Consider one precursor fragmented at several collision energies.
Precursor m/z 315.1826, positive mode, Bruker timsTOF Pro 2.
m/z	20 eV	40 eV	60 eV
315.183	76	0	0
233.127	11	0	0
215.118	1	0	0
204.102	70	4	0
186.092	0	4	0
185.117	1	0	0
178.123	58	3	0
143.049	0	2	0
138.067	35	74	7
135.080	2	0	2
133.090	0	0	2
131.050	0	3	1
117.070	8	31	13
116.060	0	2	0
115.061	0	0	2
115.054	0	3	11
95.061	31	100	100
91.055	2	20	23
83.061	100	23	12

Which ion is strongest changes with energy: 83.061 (C4H7N2+) at the low end, 95.061 (C5H7N2+) at the high end.
State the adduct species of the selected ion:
[M+H]+
MS2 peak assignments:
233.127 C13H17N2O2+; 204.102 C12H14NO2+; 178.123 C11H16NO+; 138.067 C6H8N3O+; 117.070 C9H9+; 115.054 C9H7+; 95.061 C5H7N2+; 91.055 C7H7+
Formula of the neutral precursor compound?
C17H22N4O2
Suggested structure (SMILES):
Cn1cc(CNC(=O)N2CCOC(Cc3ccccc3)C2)cn1
